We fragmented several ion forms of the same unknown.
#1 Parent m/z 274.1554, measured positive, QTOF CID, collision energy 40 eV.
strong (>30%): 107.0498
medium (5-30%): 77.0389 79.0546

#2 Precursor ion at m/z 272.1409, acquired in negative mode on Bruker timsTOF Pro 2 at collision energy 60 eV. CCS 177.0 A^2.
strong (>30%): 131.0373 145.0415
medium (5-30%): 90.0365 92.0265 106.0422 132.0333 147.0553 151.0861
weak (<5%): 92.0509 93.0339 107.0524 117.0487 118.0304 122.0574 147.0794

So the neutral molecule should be 273.1481 from 274.1554 as [M+H]+; 273.1482 from 272.1409 as [M-H]-.
Question: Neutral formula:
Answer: C15H19N3O2
Question: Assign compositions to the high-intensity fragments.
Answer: from the [M-H]- precursor, 147.0553 C8H7N2O-; 132.0333 C7H4N2O-; 107.0524 C7H7O-; 106.0422 C5H4N3-; 92.0265 C4H2N3-
Question: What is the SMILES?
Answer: Oc1cccc(CNc2nnc(C3CCCCC3)o2)c1
